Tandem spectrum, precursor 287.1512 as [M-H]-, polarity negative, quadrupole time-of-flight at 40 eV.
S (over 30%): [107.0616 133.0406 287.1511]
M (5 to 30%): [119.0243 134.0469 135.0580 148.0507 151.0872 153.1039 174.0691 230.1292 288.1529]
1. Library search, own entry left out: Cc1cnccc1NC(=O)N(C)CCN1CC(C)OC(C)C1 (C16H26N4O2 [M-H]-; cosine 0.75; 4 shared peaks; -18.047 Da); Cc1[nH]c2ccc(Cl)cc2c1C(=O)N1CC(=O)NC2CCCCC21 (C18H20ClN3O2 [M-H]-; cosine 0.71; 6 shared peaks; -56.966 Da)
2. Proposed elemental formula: C15H20N4O2
3. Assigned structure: C(=O)(c1c[nH]nc1C1CC1)N1CCCC2C(=O)N(C)CC21
